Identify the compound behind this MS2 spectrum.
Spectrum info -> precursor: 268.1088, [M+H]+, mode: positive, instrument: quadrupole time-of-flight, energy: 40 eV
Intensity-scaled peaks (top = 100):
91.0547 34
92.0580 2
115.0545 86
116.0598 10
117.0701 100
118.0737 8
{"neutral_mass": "267.1008", "fragments": "117.0701 C9H9+, 115.0545 C9H7+, 91.0547 C7H7+", "formula": "C15H13N3O2", "groups": "benzene ring", "smiles": "o1nc(-c2ncoc2C)nc1C1(c2ccccc2)CC1"}
